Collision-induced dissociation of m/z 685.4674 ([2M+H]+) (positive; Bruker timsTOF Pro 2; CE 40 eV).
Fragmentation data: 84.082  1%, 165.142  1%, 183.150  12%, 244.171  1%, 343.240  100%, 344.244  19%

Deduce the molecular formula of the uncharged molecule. C21H30N2O2
Which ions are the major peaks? 343.240 C21H31N2O2+, 183.150 C10H19N2O+
Compound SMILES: CCc1ccc(CCC(=O)N2CCC(N3CCCCC3=O)CC2)cc1
Identified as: 1'-[3-(4-ethylphenyl)propanoyl]-[1,4'-bipiperidin]-2-one
